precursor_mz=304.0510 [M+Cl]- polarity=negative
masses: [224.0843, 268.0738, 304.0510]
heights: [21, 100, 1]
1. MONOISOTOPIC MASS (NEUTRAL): 269.0819
2. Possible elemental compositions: C13H16ClNO3 (-1.0 ppm), C11H12FN3O4 (+1.5 ppm), C8H13F2N3O5 (-2.7 ppm), C14H11F4N (-4.3 ppm); 13 CHNOPSFCl formulas within 5 ppm
3. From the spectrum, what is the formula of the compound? C13H16ClNO3
4. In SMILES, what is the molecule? CC(C)(C)C(=O)NCc1ccc(Cl)c(C(=O)O)c1
5. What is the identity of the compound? 2-chloro-5-[(2,2-dimethylpropanamido)methyl]benzoic acid
6. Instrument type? Orbitrap ID-X
7. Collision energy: NCE 15%
